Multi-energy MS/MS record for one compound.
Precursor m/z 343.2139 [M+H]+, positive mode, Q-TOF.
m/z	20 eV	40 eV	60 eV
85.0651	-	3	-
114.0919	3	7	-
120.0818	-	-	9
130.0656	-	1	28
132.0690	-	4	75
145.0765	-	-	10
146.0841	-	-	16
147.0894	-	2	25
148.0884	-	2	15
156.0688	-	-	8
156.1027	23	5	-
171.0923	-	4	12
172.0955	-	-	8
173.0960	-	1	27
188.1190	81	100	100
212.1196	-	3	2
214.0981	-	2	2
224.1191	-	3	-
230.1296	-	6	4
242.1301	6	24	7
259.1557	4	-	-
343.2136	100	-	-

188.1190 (C11H14N3+) becomes the base peak at high energy, while 343.2136 (C19H27N4O2+) holds that role at low energy.
Fragments: 242.1301 C14H16N3O+, 188.1190 C11H14N3+, 171.0923 C11H11N2+, 156.1027 C8H14NO2+, 146.0841 C9H10N2+, 132.0690 C8H8N2+, 130.0656 C9H8N+
Formula: C19H26N4O2
Smiles: n1c(C)cc(C)n1-c1cccc(NC(=O)CCNC(=O)C(C)(C)C)c1
